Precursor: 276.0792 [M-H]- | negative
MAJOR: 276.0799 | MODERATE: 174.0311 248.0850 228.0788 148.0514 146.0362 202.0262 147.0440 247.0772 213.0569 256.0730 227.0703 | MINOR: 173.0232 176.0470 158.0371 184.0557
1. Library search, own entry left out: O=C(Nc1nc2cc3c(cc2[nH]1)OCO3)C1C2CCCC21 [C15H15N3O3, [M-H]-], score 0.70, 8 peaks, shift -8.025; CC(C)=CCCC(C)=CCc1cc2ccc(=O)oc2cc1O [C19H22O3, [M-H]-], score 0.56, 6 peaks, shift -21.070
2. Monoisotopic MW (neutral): 277.0863
3. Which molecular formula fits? C13H12FN3O3
4. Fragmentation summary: 248.0850 C12H11FN3O2-; 174.0311 C8H4N3O2-; 148.0514 C7H6N3O-
5. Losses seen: CO (carbon monoxide) to 248.0850
6. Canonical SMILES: CC1(C(=O)Nc2nc3cc4c(cc3[nH]2)OCO4)CC1F
7. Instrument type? Bruker timsTOF Pro 2
8. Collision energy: 20/40/60 eV combined
9. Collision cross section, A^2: 163.5
